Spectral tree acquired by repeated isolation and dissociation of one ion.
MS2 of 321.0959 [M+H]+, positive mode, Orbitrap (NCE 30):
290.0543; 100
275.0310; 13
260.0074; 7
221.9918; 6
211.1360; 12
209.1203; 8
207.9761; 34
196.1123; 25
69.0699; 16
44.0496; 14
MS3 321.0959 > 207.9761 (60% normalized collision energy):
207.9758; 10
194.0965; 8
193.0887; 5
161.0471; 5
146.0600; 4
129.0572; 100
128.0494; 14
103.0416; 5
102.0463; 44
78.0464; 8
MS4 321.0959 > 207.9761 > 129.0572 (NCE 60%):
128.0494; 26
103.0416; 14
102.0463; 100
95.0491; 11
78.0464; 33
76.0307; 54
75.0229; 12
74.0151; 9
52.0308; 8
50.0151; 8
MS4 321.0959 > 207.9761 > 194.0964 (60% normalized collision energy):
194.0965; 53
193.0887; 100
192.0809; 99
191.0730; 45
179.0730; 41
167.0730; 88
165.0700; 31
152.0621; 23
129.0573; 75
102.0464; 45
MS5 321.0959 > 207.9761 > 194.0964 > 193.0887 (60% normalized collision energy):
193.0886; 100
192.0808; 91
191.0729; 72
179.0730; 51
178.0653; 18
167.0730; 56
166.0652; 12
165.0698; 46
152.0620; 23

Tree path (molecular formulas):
C16H22BrN2+ -(C7H15N)-> C9H7BrN+
1. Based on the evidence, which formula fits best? C16H21BrN2
2. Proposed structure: c12ccc(Br)cc1[nH]c(C(C)(C)C=C)c2CCNC
3. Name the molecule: desformylflustrabromine
4. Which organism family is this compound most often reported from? Flustridae
